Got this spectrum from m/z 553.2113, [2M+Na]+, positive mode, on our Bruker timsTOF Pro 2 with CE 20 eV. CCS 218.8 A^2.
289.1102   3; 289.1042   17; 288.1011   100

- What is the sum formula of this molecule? C14H16FNO3
